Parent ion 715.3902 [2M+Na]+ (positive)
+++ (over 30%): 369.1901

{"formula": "C18H26N4O3", "fragments": "369.1901 C18H26N4NaO3+", "instrument": "Bruker timsTOF Pro 2", "collision_energy": "60 eV", "ccs": "258.9"}
